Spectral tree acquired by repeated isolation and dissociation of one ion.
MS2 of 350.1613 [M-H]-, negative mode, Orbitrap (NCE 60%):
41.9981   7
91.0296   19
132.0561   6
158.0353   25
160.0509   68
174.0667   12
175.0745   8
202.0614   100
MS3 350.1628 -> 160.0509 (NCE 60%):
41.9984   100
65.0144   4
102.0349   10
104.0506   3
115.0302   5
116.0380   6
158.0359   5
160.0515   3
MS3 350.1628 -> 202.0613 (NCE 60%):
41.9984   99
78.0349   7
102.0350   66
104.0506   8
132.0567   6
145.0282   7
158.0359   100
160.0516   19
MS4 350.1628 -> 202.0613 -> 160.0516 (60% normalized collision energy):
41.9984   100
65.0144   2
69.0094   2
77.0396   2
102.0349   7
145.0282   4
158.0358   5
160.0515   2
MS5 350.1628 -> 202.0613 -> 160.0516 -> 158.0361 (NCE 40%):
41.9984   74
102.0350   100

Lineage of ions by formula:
C19H20N5O2- -(C11H14N2O)-> C8H6N3O-
C19H20N5O2- -(C9H12N2)-> C10H8N3O2- -(C2H2O)-> C8H6N3O- -(H2)-> C8H4N3O-
Neutral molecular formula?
C19H21N5O2
Give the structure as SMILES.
c1(C)ccc(-c2[nH]nc(NC(=O)c3ccc(NCC4CC4)nc3)c2C)o1
